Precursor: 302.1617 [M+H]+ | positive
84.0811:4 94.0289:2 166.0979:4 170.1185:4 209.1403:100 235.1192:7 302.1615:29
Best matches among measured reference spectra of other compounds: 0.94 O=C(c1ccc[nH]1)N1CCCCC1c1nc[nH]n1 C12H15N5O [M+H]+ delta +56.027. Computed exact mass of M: 301.1539. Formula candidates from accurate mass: C10H22F3N5S (-1.3 ppm), C15H19N5O2 (+1.8 ppm), C10H20ClN9 (+4.7 ppm), C10H19F4N5O (+6.1 ppm), C12H25F2NO3S (+7.0 ppm); 23 CHNOPSFCl formulas within 10 ppm. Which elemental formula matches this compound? C15H19N5O2. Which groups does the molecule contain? amide; methoxy; piperazine; pyrimidine. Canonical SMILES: COc1cc(C)nc(N2CCN(C(=O)c3ccc[nH]3)CC2)n1. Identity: 4-methoxy-6-methyl-2-[4-(1H-pyrrole-2-carbonyl)piperazin-1-yl]pyrimidine. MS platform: Bruker timsTOF Pro 2. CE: 20 eV. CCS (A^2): 168.3.
